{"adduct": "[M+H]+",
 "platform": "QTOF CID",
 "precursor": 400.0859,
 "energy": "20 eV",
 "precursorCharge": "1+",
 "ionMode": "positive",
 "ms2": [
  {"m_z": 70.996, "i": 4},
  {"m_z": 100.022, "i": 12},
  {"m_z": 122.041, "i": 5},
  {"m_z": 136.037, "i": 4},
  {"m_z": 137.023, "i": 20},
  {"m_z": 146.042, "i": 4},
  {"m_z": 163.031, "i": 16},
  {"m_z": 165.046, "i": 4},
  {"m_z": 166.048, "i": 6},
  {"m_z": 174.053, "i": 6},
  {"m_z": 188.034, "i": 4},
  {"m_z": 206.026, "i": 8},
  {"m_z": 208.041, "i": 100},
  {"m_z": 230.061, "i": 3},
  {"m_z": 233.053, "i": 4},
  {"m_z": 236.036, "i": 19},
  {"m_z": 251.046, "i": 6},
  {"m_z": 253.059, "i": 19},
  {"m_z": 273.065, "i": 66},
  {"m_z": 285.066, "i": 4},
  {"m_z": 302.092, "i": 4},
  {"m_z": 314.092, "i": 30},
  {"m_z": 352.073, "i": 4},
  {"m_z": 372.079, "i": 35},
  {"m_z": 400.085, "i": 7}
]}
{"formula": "C16H13F4N5OS", "smiles": "Fc1cccc(-c2noc(C3(C(F)(F)F)CCN(Cc4cnns4)C3)n2)c1"}
